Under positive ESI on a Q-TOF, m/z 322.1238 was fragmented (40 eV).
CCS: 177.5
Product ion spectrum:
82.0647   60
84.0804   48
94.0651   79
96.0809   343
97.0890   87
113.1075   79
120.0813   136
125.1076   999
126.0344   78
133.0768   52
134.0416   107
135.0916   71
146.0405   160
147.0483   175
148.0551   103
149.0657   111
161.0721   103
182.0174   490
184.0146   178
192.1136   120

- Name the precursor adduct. [M+H]+
- Neutral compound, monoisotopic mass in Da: 321.1157
- Precursor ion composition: C15H18ClFN5+
- Annotate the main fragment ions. 125.1076 C7H13N2+; 113.1075 C6H13N2+; 97.0890 C6H11N+; 96.0809 C6H10N+; 94.0651 C6H8N+; 84.0804 C5H10N+; 82.0647 C5H8N+
- Loss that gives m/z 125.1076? C8H5ClFN3
- Molecular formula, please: C15H17ClFN5
- List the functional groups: secondary amine, tertiary amine, benzene ring, pyrrolidine, aryl fluoride, aryl chloride
- Canonical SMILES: Fc1ccc(-n2cc(CN3CCC4CNCC43)nn2)cc1Cl
- Common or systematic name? rac-4-{[(3aR,6aR)-octahydropyrrolo[2,3-c]pyrrol-1-yl]methyl}-1-(3-chloro-4-fluorophenyl)-1H-1,2,3-triazole
